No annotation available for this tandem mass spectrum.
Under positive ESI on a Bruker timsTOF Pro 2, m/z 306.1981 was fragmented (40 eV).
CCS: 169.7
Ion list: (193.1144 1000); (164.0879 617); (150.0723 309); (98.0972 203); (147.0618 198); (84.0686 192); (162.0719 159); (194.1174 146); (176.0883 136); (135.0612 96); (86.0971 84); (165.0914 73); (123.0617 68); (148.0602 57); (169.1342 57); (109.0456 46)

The [M+H]+ assignment implies a neutral mass of 306.1981 - 1.0073 = 305.1908 Da.
13 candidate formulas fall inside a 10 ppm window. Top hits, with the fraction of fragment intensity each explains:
C17H24FN3O +1.6 ppm, 94%
C10H21F2N9 +6.6 ppm, 52%
C12H27N5O2S +7.5 ppm, 80%
m/z 147.0618 unexplained by C12H27N5O2S; explained by C17H24FN3O as C10H8F+.
Record: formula C17H24FN3O; mass accuracy +1.6 ppm; RDBE 7; chosen by fragment support.
Going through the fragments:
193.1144 C11H14FN2+, loss of C6H11NO
176.0883 C11H11FN+, loss of C6H14N2O
164.0879 C10H11FN+, loss of C7H14N2O
162.0719 C10H9FN+, loss of C7H16N2O
150.0723 C9H9FN+, loss of C8H16N2O
147.0618 C10H8F+, loss of C7H17N3O
135.0612 C9H8F+, loss of C8H17N3O
98.0972 C6H12N+, loss of C11H13FN2O
84.0686 C4H8N2+, loss of C13H17FNO
Portions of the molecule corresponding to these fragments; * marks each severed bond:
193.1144 *CN1CCNCC1c1cccc(F)c1
164.0879 *CCNCC(*)c1cccc(F)c1
162.0719 *CCNCC(*)c1cccc(F)c1
150.0723 *CNCC(*)c1cccc(F)c1
Assigned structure O=C(CN1CCNCC1c1cccc(F)c1)N1CCCCC1; molecular formula C17H24FN3O.
